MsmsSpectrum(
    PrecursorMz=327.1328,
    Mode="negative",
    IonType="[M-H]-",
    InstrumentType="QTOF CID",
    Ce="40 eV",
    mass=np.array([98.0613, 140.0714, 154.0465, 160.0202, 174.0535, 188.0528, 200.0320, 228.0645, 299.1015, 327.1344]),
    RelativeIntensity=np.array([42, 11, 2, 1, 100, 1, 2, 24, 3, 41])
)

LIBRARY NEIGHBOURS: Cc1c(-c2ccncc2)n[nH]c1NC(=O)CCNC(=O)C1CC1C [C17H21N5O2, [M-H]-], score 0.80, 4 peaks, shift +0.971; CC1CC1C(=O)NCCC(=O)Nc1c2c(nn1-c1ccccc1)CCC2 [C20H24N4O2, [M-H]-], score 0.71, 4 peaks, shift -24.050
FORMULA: C16H19F3N2O2
GROUPS: amide, lactam, benzene ring, trifluoromethyl
SMILES: CCN1CC(C(=O)Nc2ccc(C)c(C(F)(F)F)c2)CCC1=O
